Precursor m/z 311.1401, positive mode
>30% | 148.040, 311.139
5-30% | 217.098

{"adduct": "[M+H]+", "formula": "C18H18N2O3", "smiles": "NC(=O)c1cccc(C(=O)N2CCC(Oc3ccccc3)C2)c1", "instrument": "Bruker timsTOF Pro 2", "collision_energy": "20 eV", "ccs": "176.7"}
